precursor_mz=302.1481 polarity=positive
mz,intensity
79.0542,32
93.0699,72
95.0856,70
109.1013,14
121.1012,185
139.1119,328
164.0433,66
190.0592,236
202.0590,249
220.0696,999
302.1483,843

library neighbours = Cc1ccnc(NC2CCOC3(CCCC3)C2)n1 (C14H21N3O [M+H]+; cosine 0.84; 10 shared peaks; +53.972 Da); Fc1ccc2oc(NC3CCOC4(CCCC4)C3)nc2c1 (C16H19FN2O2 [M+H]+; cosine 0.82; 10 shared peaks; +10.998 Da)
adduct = [M+H]+
candidate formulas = C10H24ClN3O5 (+1.2 ppm), C14H18F3N3O (+2.1 ppm), C12H23N5S2 (+4.4 ppm), C14H24ClN3S (+9.6 ppm), C13H20FN3O4 (-9.8 ppm); 30 CHNOPSFCl formulas within 10 ppm
formula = C14H18F3N3O
smiles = FC(F)(F)c1ccnc(NC2CCOC3(CCCC3)C2)n1
name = N-{6-oxaspiro[4.5]decan-9-yl}-4-(trifluoromethyl)pyrimidin-2-amine
instrument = Bruker timsTOF Pro 2
collision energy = 20 eV
ccs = 164.0
